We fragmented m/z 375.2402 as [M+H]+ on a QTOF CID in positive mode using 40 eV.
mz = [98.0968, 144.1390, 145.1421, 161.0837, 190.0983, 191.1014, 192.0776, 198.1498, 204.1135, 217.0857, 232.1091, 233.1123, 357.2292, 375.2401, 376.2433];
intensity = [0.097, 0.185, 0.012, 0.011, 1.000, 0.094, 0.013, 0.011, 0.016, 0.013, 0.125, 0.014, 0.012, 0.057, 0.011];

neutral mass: 374.2318
formula: C20H30N4O3
fragments: 232.1091 C12H14N3O2+, 190.0983 C10H12N3O+, 144.1390 C8H18NO+, 98.0968 C6H12N+
smiles: CCOCC1CCCN(C(=O)CCc2c(C)nc3c(c2C)c(=O)[nH]n3C)C1
